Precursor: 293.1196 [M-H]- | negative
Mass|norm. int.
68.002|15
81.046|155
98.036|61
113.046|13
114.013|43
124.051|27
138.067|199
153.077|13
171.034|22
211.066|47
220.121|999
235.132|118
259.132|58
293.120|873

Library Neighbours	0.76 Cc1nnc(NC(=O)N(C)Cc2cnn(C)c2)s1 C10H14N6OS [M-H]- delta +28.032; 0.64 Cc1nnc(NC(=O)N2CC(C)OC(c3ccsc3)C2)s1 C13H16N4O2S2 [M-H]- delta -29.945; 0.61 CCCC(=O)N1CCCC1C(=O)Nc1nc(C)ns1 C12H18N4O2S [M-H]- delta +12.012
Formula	C12H18N6OS
Groups	amide; secondary amine; pyrazole
Smiles	C(C)(Cn1cc(C)cn1)NCC(=O)Nc1nnc(C)s1
Instrument	Bruker timsTOF Pro 2
Collision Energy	20/40/60 eV combined
Ccs	170.4
